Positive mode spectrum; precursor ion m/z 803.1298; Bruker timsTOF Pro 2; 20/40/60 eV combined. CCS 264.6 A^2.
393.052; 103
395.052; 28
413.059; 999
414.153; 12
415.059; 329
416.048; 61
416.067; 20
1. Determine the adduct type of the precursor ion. [2M+Na]+
2. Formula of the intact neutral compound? C18H13ClF2N4O2
3. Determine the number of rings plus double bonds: 13
